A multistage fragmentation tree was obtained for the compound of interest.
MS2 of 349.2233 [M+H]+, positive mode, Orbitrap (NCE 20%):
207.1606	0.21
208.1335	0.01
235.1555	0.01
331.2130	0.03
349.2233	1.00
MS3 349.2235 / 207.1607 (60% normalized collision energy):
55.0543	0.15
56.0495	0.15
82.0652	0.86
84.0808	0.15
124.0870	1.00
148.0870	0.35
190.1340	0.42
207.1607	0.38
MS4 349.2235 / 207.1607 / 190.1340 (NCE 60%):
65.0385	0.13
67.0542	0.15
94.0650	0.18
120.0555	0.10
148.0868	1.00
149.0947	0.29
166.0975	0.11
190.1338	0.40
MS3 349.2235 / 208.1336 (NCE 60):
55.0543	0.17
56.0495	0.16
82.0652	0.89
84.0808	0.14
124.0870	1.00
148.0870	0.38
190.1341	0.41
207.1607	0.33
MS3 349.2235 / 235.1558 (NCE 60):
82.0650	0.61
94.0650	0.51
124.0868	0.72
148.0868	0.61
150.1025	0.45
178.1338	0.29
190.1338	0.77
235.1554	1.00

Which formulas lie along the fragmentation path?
C18H29N4O3+, minus C7H10O3 gives C11H19N4+, minus H3N gives C11H16N3+
C18H29N4O3+, minus C6H11N3O gives C12H18NO2+
C18H29N4O3+, minus C6H10O2 gives C12H19N4O+
- Formula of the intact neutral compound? C18H28N4O3
- Identify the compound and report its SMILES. O=C(C(O)C1CCOCC1)N1CCC(c2nnc3n2CCCC3)CC1
